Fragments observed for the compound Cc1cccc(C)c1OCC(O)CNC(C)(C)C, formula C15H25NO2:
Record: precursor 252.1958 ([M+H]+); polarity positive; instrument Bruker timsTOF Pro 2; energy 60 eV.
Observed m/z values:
data = [(74.0603,54,"C3H8NO+"),(77.0384,1000,"C6H5+"),(79.0541,694,"C6H7+"),(91.0539,282,"C7H7+"),(93.0692,33,"C7H9+"),(103.0541,523,"C8H7+"),(105.0701,931,"C8H9+"),(107.0490,31,"C7H7O+"),(108.0575,51,"C7H8O+"),(115.0541,124,"C9H7+"),(116.0633,39,"C9H8+"),(117.0697,75,"C9H9+"),(118.0771,30,"C9H10+"),(128.0628,53,"C10H8+"),(131.0493,81,"C9H7O+"),(145.0645,49,"C10H9O+")]
Ion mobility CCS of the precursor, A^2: 160.0
